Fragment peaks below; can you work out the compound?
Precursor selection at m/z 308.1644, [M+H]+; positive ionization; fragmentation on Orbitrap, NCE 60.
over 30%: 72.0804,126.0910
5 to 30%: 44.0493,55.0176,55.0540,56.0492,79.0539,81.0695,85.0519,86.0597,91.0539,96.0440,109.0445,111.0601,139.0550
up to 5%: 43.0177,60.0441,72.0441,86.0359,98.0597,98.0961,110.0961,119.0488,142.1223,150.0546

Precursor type [M+H]+; M(neutral) = 308.1644 - 1.0073 = 307.1571 Da.
Entry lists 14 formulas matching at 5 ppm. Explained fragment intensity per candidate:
C11H23FN5O2P -0.7 ppm, 98%
C10H19F2N7O2 +1.0 ppm, 98%
C17H22FNO3 -4.1 ppm, 100%
C13H18FN7O +4.7 ppm, 98%
C17H22FNO3 (-4.1 ppm, RDBE 7) gives the best fit to the product ions.
My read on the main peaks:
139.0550 C8H8FO+, loss of C9H15NO2
126.0910 C7H12NO+, loss of C10H11FO2
109.0445 C7H6F+, loss of C10H17NO3; fluorobenzyl
96.0440 C5H6NO+, loss of C12H17FO2
85.0519 C4H7NO+, loss of C13H16FO2
81.0695 C6H9+, loss of C11H14FNO3
72.0804 C4H10N+, loss of C13H13FO3
56.0492 C3H6N+, loss of C14H17FO3
55.0176 C3H3O+, loss of C14H20FNO2
Verdict: Cc1ccc(F)c(OCC(=O)N2CCOC3CCCCC32)c1 (formula C17H22FNO3).
